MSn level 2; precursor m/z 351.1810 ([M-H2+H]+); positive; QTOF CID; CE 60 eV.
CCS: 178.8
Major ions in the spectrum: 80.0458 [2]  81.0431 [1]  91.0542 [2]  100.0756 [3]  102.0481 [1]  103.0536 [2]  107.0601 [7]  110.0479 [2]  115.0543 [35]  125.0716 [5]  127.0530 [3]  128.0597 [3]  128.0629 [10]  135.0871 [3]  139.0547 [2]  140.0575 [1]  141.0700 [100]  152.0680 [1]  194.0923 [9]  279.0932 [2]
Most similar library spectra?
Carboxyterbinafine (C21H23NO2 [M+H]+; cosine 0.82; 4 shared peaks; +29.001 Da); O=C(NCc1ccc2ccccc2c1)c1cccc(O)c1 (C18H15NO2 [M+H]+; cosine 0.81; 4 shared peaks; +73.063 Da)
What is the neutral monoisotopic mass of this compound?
352.1899
Identify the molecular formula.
C20H24N4O2
Write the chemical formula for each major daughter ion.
194.0923 C9H12N3O2+; 141.0700 C11H9+; 128.0629 C10H8+; 128.0597 C5H8N2O2+; 127.0530 C10H7+; 125.0716 C6H9N2O+; 115.0543 C9H7+; 107.0601 C6H7N2+
Structurally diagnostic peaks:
100.0756 = methylene-morpholinium
Substructure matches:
urea, benzene ring, morpholine, pyrazole
Molecular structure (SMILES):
O=C(NC1C2CCc3ccccc3C21)N1CCOC(Cn2cccn2)C1
